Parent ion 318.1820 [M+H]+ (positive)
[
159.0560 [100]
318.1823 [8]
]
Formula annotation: C17H23N3O3. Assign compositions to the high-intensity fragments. 159.0560 C9H7N2O+. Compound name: methyl 3-(1-{3-methylimidazo[1,5-a]pyridin-1-yl}-N-(2-methylpropyl)formamido)propanoate. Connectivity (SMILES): COC(=O)CCN(CC(C)C)C(=O)c1nc(C)n2ccccc12. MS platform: Bruker timsTOF Pro 2. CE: 20 eV. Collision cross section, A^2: 174.6.
